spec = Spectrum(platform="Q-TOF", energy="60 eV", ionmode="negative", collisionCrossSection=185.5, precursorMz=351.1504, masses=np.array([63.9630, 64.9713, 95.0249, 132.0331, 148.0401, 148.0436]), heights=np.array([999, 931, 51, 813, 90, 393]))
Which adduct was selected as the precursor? [M-H]-. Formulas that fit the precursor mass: C18H25ClF4 (-1.2 ppm), C16H24N4O3S (+2.2 ppm), C10H24ClF3N6O2 (-7.0 ppm); 58 CHNOPSFCl formulas within 10 ppm. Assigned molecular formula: C16H24N4O3S. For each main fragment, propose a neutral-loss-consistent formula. 148.0436 C5H10NO2S-, 132.0331 C7H4N2O-, 64.9713 HO2S-, 63.9630 O2S-. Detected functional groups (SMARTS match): amide; sulfonamide; pyridine. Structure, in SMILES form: CN(C)c1ncccc1C(=O)N1CC(S(=O)(=O)NC2CCCC2)C1.
